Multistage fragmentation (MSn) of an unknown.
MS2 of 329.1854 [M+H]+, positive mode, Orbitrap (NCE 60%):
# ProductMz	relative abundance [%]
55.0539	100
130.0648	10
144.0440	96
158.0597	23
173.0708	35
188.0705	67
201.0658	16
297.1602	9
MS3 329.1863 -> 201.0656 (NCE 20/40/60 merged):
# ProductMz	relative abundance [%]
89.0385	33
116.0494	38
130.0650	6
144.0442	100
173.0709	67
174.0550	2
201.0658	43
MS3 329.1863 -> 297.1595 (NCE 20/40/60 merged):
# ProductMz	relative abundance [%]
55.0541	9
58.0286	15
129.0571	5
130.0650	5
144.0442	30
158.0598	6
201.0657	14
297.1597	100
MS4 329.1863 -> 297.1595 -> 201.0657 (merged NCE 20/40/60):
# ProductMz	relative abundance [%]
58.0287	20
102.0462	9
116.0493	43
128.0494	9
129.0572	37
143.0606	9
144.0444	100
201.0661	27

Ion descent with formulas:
C19H25N2O3+ -(C8H16O)-> C11H9N2O2+
C19H25N2O3+ -(CH4O)-> C18H21N2O2+ -(C7H12)-> C11H9N2O2+
1. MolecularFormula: C19H24N2O3
2. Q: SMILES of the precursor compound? COC(=O)c1cn(CC(=O)NC2CCCCCC2)c2ccccc12
